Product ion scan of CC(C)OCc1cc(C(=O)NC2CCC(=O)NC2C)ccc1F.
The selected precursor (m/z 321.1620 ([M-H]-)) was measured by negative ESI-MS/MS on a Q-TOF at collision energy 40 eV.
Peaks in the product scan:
87.0240 <5> 107.0304 <74> 110.0608 <9> 124.0331 <10>
125.0734 <4> 151.0566 <5> 163.0557 <2> 167.0882 <100>
210.0948 <37> 223.1147 <12> 250.1248 <12> 260.1455 <4>
262.1251 <5> 278.1559 <5> 321.1612 <14>
CCS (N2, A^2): 186.2
